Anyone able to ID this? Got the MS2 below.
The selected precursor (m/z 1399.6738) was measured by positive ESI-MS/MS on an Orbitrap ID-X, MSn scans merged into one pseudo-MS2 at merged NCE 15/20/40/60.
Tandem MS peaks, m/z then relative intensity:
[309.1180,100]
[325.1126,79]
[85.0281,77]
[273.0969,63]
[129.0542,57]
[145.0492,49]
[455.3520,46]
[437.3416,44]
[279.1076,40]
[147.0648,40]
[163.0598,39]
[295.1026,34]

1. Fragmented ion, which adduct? [M+H]+
2. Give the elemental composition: C65H106O32
3. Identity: Macranthoidin B
4. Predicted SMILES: OC1C(CO)OC(OCC2OC(OC(=O)C34CCC(C)(C)CC3C3=CCC5C6(C)CCC(OC7OCC(O)C(O)C7OC7OC(C)C(O)C(OC8OC(CO)C(OC9OC(CO)C(O)C(O)C9O)C(O)C8O)C7O)C(C)(CO)C6CCC5(C)C3(C)CC4)C(O)C(O)C2O)C(O)C1O
